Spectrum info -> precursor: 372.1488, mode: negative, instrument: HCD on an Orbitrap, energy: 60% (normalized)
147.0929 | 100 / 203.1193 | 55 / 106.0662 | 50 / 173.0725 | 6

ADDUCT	[M+Cl]-
FORMULA	C20H23N3O2
SMILES	CCC(=O)N1CCCc2ccc(NC(=O)Nc3cccc(C)c3)cc21
